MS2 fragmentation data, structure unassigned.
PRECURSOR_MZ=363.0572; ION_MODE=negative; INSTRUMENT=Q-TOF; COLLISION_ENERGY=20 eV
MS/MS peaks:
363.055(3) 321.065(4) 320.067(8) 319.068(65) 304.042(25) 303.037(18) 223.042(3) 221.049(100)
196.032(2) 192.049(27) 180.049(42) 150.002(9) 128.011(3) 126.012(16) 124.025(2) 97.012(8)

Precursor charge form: [M-H]-. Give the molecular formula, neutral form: C17H17ClN2O3S. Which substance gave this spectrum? 4-({[1-(2-chlorophenyl)-2-oxopyrrolidin-3-yl](methyl)amino}methyl)thiophene-2-carboxylic acid. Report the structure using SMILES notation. CN(Cc1csc(C(=O)O)c1)C1CCN(c2ccccc2Cl)C1=O.
